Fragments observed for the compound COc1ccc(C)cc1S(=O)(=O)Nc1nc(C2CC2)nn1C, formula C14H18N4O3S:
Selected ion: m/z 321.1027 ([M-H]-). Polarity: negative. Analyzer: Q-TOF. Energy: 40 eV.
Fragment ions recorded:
107.0490  134; 108.0570  374; 121.0514  654; 122.0364  129; 122.0590  428; 134.0593  317; 135.0675  593; 136.0747  526; 137.0827  211; 146.0481  85; 158.0719  999; 211.0182  662; 241.1100  112; 273.0452  105; 305.0719  558; 321.1026  403
CCS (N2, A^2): 173.0
